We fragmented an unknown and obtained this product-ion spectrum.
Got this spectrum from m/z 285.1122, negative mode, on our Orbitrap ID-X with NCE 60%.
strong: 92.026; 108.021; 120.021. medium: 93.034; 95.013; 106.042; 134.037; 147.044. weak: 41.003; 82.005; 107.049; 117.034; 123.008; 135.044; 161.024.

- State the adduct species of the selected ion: [M-H]-
- Predicted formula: C17H18O4
- Candidate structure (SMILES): COc1cccc(OC)c1CCC(=O)c1ccc(O)cc1
- Compound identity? Cochinchinenin A
